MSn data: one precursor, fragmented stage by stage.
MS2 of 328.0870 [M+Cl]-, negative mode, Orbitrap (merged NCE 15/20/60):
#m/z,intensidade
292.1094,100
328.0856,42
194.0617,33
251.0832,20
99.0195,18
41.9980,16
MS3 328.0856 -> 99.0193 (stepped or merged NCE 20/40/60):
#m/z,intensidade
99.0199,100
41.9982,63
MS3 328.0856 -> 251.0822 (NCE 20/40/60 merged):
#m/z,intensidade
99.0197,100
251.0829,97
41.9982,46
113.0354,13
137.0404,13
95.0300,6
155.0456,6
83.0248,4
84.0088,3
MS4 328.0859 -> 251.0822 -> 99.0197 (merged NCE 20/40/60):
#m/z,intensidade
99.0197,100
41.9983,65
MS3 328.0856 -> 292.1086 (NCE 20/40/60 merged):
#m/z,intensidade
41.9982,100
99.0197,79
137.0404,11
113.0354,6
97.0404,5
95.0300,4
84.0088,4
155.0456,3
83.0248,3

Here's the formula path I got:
C14H16ClFN3O3- -(ClH)-> C14H15FN3O3-
1. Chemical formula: C14H16FN3O3
2. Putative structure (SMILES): Cc1nocc1NC(=O)NCC(C)(O)c1ccc(F)cc1
